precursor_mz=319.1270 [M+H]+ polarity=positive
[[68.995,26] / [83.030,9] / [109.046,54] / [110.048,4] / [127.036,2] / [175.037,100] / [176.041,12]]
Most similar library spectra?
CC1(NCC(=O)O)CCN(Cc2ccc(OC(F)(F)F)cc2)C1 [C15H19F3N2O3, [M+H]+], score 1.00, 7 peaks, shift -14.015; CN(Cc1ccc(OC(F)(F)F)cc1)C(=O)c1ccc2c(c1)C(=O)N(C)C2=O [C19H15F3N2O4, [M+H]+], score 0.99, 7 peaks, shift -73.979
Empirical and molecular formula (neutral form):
C14H17F3N2O3
Formula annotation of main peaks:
175.037 C8H6F3O+, 68.995 CF3+
Suggested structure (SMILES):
N(C(=O)CNC(=O)Cc1ccc(OC(F)(F)F)cc1)C(C)C
MS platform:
Bruker timsTOF Pro 2
Energy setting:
60 eV
Collision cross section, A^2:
175.3
